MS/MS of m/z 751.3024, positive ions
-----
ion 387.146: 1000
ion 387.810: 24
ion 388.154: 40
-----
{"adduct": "[2M+Na]+", "formula": "C17H24N4O3S", "fragments": "387.146 C17H24N4NaO3S+", "instrument": "Bruker timsTOF Pro 2", "collision_energy": "40 eV", "ccs": "262.6"}
